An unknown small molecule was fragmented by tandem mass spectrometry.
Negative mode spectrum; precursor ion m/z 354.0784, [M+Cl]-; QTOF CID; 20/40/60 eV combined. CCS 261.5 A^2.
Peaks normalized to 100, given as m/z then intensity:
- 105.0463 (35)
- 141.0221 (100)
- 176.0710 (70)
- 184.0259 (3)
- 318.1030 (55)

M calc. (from [M+Cl]-): 354.0784 - 34.9694 = 319.1090 Da
Formula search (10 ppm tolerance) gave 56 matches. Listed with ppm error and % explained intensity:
C16H18ClN3O2 +0.8 ppm, 100%
C11H19Cl2N7 +3.4 ppm, 100%
C12H11F2N9 -4.9 ppm, 100%
Equal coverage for C16H18ClN3O2 and C11H19Cl2N7 in the MS/MS; the formula we report is C16H18ClN3O2 (+0.8 ppm, RDBE 9).
Which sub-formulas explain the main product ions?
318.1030 C16H17ClN3O2-, loss of hydrogen chloride (ClH)
176.0710 C10H10NO2-, loss of C6H8Cl2N2
141.0221 C6H6ClN2-, loss of C10H12ClNO2
105.0463 C6H5N2-, loss of C10H13Cl2NO2
Cleaved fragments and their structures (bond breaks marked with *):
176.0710 *C(=O)NC(CO)Cc1ccccc1
141.0221 *Nc1ccnc(C)c1Cl
105.0463 *Nc1ccnc(C)c1*
Note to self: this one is Cc1nccc(NC(=O)NC(CO)Cc2ccccc2)c1Cl, C16H18ClN3O2.
